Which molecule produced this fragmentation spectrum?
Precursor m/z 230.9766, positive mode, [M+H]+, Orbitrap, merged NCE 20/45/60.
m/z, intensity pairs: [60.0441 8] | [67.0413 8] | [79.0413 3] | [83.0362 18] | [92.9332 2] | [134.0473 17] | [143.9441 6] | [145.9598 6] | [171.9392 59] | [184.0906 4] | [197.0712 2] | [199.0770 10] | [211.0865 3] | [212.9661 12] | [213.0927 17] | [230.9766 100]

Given [M+H]+, one obtains M = 230.9766 - 1.0073 = 229.9693 Da.
Allowing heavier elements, C7H7BrN2O2 fits at +1.0 ppm (RDBE 5).
Proposed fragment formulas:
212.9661 C7H6BrN2O+, loss of water (H2O)
171.9392 C5H3BrNO+, loss of C2H5NO
145.9598 C4H5BrN+, loss of C3H3NO2
143.9441 C4H3BrN+, loss of C3H5NO2
134.0473 C7H6N2O+, loss of BrH2O
67.0413 C4H5N+, loss of C3H3BrNO2
60.0441 C2H6NO+, loss of C5H2BrNO
For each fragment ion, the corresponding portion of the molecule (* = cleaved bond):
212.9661 *C1CNC(=O)c2cc(Br)cn21
145.9598 *c1cc(Br)cn1*
143.9441 *c1cc(Br)cn1*
134.0473 *c1cc2n(c1)C(*)CNC2=O
What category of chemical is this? Carboxylic acids and derivatives
Genus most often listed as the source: Agelas
The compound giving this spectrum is Mukanadin C, C7H7BrN2O2, SMILES O=C1NCC(O)n2cc(Br)cc21.
